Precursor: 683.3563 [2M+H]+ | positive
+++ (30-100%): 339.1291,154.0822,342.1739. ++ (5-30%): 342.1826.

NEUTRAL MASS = 341.1739
FORMULA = C19H23N3O3
FRAGMENTS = 342.1826 C19H24N3O3+
INSTRUMENT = Bruker timsTOF Pro 2
COLLISION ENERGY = 40 eV
CCS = 242.4
